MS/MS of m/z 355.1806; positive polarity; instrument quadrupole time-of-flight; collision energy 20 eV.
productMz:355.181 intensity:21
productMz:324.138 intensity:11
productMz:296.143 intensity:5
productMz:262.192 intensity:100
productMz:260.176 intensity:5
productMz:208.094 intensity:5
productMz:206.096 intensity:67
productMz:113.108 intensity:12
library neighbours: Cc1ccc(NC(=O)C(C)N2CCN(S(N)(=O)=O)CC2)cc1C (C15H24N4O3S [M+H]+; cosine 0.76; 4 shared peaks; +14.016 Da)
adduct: [M+H]+
candidate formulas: C17H32Cl2O3 (+1.3 ppm), C16H26N4O3S (+2.2 ppm), C12H26N4O8 (-4.9 ppm), C15H29Cl2FN4 (-5.7 ppm), C17H27N2O4P (+7.0 ppm); 50 CHNOPSFCl formulas within 10 ppm
formula: C16H26N4O3S
fragments: 324.138 C15H22N3O3S+, 296.143 C14H22N3O2S+, 262.192 C15H24N3O+, 260.176 C15H22N3O+, 113.108 C6H13N2+
rdbe: 6
groups: amide, tertiary amine, sulfonamide, benzene ring, piperazine
smiles: CCc1ccc(NC(=O)C(C)N2CCN(S(=O)(=O)NC)CC2)cc1
name: N-(4-ethylphenyl)-2-[4-(methylsulfamoyl)piperazin-1-yl]propanamide
